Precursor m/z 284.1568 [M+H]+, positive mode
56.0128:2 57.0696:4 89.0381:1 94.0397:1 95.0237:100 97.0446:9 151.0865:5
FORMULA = C14H19F2N3O
FRAGMENTS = 151.0865 C8H11N2O+; 97.0446 C6H6F+; 95.0237 C4H3N2O+; 57.0696 C4H9+
DIAGNOSTIC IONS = 57.0696 = butyl cation
SMILES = CC(C)Cn1cc(C(=O)N2CC3(C2)CC(F)(F)C3)cn1
INSTRUMENT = Orbitrap ID-X
COLLISION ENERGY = NCE 60%
